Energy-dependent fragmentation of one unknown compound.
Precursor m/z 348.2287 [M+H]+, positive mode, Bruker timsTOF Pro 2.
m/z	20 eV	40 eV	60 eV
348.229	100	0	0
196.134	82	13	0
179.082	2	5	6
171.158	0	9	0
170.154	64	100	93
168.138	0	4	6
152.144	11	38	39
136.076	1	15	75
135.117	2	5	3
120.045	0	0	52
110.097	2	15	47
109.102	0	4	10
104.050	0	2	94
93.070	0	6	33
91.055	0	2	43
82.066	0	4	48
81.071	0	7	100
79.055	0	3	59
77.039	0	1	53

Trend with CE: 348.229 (C19H30N3O3+) dominant early, 81.071 (C6H9+) dominant late.
{"fragments": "196.134 C11H18NO2+, 170.154 C10H20NO+, 152.144 C10H18N+, 136.076 C8H10NO+, 120.045 C7H6NO+, 110.097 C7H12N+, 104.050 C7H6N+, 93.070 C7H9+", "formula": "C19H29N3O3", "smiles": "COc1ncccc1CCNC(=O)N1CCC(C2CCCCO2)CC1"}
